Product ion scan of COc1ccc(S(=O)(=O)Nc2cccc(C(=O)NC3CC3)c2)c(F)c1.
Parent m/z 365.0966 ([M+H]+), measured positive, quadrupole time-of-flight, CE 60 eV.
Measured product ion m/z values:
63.023; 6 / 77.039; 7 / 90.034; 10 / 91.042; 81 / 92.026; 8 / 95.030; 16 / 96.038; 6 / 110.017; 17 / 113.040; 8 / 119.037; 27 / 125.041; 18 / 126.048; 20 / 141.035; 100 / 172.055; 7 / 173.007; 72 / 189.002; 14
Collision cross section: 185.7
